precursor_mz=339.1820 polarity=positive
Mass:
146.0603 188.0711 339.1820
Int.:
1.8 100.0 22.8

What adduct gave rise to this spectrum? [M+H]+. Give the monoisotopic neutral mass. 338.1743. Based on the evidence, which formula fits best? C19H22N4O2. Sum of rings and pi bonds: 11. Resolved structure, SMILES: CC(=O)N1CCc2cc(C(=O)N3CCCC(n4cccn4)C3)ccc21. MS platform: Bruker timsTOF Pro 2. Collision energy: 20 eV. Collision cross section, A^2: 182.9.
